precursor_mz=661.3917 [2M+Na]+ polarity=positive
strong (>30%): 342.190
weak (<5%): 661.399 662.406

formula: C16H25N5O2
precursor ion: C32H50N10NaO4+
fragments: 342.190 C16H25N5NaO2+
instrument: Bruker timsTOF Pro 2
collision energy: 20 eV
ccs: 250.8
